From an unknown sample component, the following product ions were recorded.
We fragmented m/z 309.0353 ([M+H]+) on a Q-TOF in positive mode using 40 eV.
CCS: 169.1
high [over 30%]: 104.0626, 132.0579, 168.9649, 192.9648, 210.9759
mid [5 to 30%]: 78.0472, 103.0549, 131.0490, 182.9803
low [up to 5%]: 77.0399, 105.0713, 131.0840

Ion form [M+H]+; neutral M computed as 309.0353 - 1.0073 = 308.0280.
The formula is C12H13BrN4O (+2.4 ppm, RDBE 8).
How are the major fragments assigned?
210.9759 C9H8BrO+, loss of C3H6N4
192.9648 C9H6Br+, loss of C3H8N4O
168.9649 C7H6Br+, loss of C5H8N4O
104.0626 C8H8+, loss of C4H6BrN4O
103.0549 C8H7+, loss of C4H7BrN4O
Structural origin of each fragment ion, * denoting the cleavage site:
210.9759 *C(=O)c1cc(Br)ccc1CC
168.9649 *Cc1ccc(Br)cc1*
104.0626 *c1ccc(CC)c(*)c1
103.0549 *c1ccc(CC)c(*)c1
Thus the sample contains 5-bromo-2-ethyl-N-[(1H-1,2,3-triazol-4-yl)methyl]benzamide (C12H13BrN4O), drawn as CCc1ccc(Br)cc1C(=O)NCc1c[nH]nn1.
